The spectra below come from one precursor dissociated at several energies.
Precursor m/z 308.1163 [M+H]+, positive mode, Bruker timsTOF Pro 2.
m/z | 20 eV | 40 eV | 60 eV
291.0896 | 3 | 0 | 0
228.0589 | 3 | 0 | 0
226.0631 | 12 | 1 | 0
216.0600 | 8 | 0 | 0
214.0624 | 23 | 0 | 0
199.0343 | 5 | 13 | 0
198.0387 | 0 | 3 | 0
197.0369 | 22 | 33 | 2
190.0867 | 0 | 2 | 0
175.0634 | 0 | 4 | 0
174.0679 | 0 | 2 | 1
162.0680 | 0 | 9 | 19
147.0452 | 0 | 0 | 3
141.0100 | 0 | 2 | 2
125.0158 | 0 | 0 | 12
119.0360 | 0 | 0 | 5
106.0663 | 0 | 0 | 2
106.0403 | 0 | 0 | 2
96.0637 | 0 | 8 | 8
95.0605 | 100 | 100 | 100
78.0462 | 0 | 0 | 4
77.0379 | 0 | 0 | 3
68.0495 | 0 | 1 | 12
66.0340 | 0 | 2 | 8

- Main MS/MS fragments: 226.0631 C11H13ClNO2+; 214.0624 C10H13ClNO2+; 197.0369 C10H10ClO2+; 125.0158 C7H6Cl+; 95.0605 C5H7N2+
- What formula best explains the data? C15H18ClN3O2
- Identify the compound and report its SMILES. Cc1n[nH]cc1CNCCc1cc(Cl)c2c(c1)OCCO2
